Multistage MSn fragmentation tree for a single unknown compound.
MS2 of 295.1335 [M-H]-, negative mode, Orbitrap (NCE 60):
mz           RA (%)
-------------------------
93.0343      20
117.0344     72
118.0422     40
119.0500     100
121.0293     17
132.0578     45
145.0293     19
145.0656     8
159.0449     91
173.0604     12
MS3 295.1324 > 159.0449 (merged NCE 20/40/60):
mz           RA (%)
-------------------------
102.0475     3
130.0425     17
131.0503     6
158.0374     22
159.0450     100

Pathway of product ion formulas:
C19H19O3- -(C9H12O)-> C10H7O2-
1. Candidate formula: C19H20O3
2. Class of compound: Diarylheptanoids / Linear diarylheptanoids
3. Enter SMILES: O=C(C=Cc1ccc(O)cc1)CCCCc1ccc(O)cc1
4. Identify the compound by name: 1,7-Bis(4-hydroxyphenyl)hept-1-en-3-one
